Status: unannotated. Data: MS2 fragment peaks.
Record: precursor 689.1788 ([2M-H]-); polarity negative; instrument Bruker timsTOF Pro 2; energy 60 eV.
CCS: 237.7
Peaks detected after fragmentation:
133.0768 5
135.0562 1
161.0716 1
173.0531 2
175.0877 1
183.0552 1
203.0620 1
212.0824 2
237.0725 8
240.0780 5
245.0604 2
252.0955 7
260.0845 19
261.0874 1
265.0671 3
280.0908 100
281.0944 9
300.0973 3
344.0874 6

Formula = C14H14F3N3O4
Smiles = CN(C(=O)c1ccc(C(=O)O)cn1)C1CCN(CC(F)(F)F)C1=O
